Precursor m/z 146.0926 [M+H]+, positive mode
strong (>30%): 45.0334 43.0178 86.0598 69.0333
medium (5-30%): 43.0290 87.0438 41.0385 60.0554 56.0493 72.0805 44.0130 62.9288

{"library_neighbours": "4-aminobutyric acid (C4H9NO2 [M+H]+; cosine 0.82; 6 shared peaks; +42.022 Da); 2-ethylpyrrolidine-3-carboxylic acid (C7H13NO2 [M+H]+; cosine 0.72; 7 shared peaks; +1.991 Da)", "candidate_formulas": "C5H11N3O2 (+1.4 ppm)", "formula": "C5H11N3O2", "fragments": "86.0598 C4H8NO+, 69.0333 C4H5O+, 45.0334 C2H5O+, 43.0290 CH3N2+, 43.0178 C2H3O+", "class": "Organic acids and derivatives > Carboxylic acids and derivatives > Amino acids, peptides, and analogues", "np_class": "Amino acids and Peptides; Small peptides", "groups": "carboxylic acid; guanidine", "name": "4-Guanidinobutyric acid", "smiles": "C(=O)(O)CCCN=C(N)N", "instrument": "Orbitrap ID-X", "collision_energy": "60% (normalized)"}
